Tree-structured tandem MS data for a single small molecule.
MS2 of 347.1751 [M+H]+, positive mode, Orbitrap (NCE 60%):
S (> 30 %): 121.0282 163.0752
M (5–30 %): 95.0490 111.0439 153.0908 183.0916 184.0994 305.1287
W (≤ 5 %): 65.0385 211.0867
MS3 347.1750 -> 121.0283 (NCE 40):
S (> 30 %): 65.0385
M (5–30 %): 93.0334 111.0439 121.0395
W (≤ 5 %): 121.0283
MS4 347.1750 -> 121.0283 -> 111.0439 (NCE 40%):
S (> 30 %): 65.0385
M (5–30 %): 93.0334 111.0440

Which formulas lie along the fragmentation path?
C22H23N2O2+ -(C15H18N2)-> C7H5O2+
Question: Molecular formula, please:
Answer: C22H22N2O2
Question: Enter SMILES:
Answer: CCCOc1cccc(C(=O)Nc2ccc(Cc3ccncc3)cc2)c1
